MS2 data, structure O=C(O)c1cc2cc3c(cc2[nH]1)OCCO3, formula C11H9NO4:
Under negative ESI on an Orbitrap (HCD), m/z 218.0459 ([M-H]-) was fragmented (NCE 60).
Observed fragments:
> 30 %: 118.029 [C7H4NO-]
5–30 %: 146.024 [C8H4NO2-] / 90.034
≤ 5 %: 116.050 [C8H6N-]
